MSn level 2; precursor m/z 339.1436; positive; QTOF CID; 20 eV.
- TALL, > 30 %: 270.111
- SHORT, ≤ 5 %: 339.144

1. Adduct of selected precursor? [M+H]+
2. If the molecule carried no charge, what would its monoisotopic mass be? 338.1354
3. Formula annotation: C16H17F3N4O
4. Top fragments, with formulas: 270.111 C14H15F3NO+
5. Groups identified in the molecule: amide, benzene ring, pyrrolidine, trifluoromethyl
6. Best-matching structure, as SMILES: O=C(Cc1cccc(C(F)(F)F)c1)N1CCCC1Cn1ccnn1
